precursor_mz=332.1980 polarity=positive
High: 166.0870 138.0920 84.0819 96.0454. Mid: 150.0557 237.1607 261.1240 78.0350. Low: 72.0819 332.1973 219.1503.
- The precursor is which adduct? [M+H]+
- Molecule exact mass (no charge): 331.1896
- Formula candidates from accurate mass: C16H30NO4P (-1.6 ppm), C18H25N3O3 (+3.4 ppm), C12H27F2N3O5 (-3.5 ppm); 24 CHNOPSFCl formulas within 10 ppm
- What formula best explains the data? C18H25N3O3
- Translate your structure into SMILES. O=C(CCn1ccccc1=O)NC1(C(=O)NCC2CC2)CCCC1
- Instrument: Bruker timsTOF Pro 2
- Energy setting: stepped 20/40/60 eV
- Collision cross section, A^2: 179.8
